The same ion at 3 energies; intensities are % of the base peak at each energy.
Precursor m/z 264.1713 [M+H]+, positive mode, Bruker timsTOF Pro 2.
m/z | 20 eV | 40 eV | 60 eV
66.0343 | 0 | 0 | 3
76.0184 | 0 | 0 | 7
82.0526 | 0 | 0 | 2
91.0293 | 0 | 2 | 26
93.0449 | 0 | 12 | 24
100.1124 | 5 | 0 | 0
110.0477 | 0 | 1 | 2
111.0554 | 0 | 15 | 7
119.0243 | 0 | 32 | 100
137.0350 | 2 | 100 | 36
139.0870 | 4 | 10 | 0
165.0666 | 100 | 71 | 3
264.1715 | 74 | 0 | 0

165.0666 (C8H9N2O2+) rules the low-energy spectrum, and 119.0243 (C6H3N2O+) rules the high-energy one.
Formula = C14H21N3O2
Smiles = c1c(NC(=O)NC2CCCCC2)ccc(=O)n1CC
